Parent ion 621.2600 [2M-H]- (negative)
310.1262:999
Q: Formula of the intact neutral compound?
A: C16H19F2NO3
Q: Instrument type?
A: Bruker timsTOF Pro 2
Q: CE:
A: 20 eV
Q: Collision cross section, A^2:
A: 235.9
